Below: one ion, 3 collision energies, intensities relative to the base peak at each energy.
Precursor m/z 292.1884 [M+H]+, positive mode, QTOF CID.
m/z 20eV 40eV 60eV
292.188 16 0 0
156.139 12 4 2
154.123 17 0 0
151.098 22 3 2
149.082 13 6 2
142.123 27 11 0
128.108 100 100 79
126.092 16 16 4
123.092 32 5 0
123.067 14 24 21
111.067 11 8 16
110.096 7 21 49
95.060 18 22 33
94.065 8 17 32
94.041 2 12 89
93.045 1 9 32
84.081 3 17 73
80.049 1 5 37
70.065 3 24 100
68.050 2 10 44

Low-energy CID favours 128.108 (C7H14NO+), whereas high-energy CID favours 70.065 (C4H8N+).
Question: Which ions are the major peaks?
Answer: 156.139 C9H18NO+, 154.123 C9H16NO+, 142.123 C8H16NO+, 128.108 C7H14NO+, 126.092 C7H12NO+, 123.092 C7H11N2+, 110.096 C7H12N+, 94.065 C6H8N+
Question: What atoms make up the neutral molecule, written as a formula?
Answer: C13H21N7O
Question: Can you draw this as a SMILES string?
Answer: n1nnc2ccc(NCCCN3CC(C)OC(C)C3)nn12
